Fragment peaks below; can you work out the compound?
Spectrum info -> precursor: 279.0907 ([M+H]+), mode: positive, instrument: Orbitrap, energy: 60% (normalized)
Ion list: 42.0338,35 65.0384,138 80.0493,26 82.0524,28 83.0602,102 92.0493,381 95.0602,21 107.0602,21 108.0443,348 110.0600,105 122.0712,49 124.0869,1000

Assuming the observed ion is [M+H]+, M is 279.0907 - 1.0073 = 278.0834 Da.
Mass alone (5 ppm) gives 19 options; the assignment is C12H14N4O2S, error -1.2 ppm, RDBE 8.
Candidate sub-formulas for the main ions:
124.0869 C6H10N3+, loss of C6H5NO2S
122.0712 C6H8N3+, loss of C6H7NO2S
92.0493 C6H6N+, loss of C6H9N3O2S
Candidate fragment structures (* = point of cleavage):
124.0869 *Nc1cc(C)nc(C)n1
122.0712 *Nc1cc(C)nc(C)n1
92.0493 *c1ccc(N)cc1
State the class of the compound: Benzene and substituted derivatives / Benzenesulfonamides
Annotated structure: Sulfisomidine (C12H14N4O2S), Cc1cc(NS(=O)(=O)c2ccc(N)cc2)nc(C)n1
